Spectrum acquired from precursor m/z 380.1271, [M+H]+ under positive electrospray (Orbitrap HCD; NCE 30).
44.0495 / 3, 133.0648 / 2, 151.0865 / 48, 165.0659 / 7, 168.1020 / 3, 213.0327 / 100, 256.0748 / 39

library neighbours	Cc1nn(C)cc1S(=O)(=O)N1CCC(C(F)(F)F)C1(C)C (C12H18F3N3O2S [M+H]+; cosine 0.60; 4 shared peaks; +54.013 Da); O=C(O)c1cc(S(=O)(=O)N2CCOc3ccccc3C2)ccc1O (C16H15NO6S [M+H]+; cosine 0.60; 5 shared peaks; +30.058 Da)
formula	C17H21N3O5S
smiles	C1(=O)NCCCn2cc(S(=O)(=O)NCCOc3ccccc3OC)cc21
